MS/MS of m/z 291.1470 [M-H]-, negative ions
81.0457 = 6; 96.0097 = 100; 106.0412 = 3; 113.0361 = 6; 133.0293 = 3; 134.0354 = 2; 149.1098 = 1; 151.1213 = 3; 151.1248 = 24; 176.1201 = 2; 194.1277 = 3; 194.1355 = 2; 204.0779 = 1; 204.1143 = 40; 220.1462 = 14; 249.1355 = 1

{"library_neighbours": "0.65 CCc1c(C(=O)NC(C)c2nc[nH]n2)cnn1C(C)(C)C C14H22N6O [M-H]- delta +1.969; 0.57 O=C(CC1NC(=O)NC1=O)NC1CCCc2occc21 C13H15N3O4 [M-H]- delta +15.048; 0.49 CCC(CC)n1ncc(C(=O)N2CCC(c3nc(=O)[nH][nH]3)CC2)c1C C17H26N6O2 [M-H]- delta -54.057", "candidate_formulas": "C11H21FN4O4 (-1.4 ppm), C14H20N4O3 (+2.5 ppm), C9H20F4N4O2 (+7.0 ppm), C14H23ClF2N2 (+8.5 ppm), C9H18F2N8O (-9.9 ppm); 15 CHNOPSFCl formulas within 10 ppm", "formula": "C14H20N4O3", "fragments": "220.1462 C12H18N3O-; 204.1143 C11H14N3O-; 151.1248 C9H15N2-; 113.0361 C4H5N2O2-; 96.0097 C4H2NO2-; 81.0457 C4H5N2-", "rdbe": "7", "groups": "amide; imide; pyrazole", "smiles": "Cc1c(C(=O)NC2CC(=O)NC2=O)cnn1CCC(C)C", "instrument": "Bruker timsTOF Pro 2", "collision_energy": "40 eV", "ccs": "183.3"}
